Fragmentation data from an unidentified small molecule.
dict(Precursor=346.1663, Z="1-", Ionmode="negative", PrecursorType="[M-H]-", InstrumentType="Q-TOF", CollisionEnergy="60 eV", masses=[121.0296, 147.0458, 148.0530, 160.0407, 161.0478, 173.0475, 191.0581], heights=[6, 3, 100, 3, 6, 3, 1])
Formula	C19H25NO5
Smiles	COc1ccc2c(c1)CC(C(=O)NCC1(C(=O)O)CCCCC1)CO2
